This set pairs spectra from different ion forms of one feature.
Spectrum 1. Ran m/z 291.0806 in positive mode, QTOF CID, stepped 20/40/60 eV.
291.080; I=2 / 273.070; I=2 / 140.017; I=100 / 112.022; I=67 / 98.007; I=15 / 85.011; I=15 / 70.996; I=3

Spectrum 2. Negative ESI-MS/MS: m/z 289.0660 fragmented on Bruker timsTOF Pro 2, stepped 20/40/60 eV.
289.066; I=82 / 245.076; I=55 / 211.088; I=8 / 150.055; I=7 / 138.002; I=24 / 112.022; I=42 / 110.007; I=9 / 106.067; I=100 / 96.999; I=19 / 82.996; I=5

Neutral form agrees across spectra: 290.0733 from 291.0806 as [M+H]+, 290.0733 from 289.0660 as [M-H]-.
1. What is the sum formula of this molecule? C14H14N2O3S
2. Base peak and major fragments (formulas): from the [M-H]- precursor, 245.076 C13H13N2OS-; 138.002 C6H4NOS-; 112.022 C5H6NS-; 106.067 C7H8N-; 96.999 C4H3NS-
3. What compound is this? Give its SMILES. Cc1cc(NC(=O)CCc2cscn2)ccc1C(=O)O
